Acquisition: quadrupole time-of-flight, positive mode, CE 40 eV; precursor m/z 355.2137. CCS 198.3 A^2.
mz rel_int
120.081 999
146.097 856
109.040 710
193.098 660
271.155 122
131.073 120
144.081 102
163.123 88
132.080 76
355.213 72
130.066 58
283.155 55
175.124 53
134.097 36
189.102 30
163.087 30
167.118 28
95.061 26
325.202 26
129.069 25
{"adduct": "[M+H]+", "formula": "C20H26N4O2", "rdbe": "10", "smiles": "Cc1c(C(=O)N2CCCC(c3ccncc3)C2)cnn1C1CCOCC1"}
